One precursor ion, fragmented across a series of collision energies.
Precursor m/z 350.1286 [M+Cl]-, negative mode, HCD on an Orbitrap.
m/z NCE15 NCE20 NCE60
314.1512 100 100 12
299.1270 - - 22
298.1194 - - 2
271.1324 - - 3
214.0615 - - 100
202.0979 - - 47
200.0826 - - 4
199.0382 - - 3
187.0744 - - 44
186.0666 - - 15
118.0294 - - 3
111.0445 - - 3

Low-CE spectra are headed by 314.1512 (C17H20N3O3-); high-CE spectra are headed by 214.0615 (C11H8N3O2-).
{"fragments": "314.1512 C17H20N3O3-; 299.1270 C16H17N3O3-; 214.0615 C11H8N3O2-; 202.0979 C11H12N3O-; 187.0744 C10H9N3O-; 186.0666 C10H8N3O-", "formula": "C17H21N3O3", "smiles": "COc1cccc(-c2cc(NC(=O)C3CCOCC3)n(C)n2)c1"}
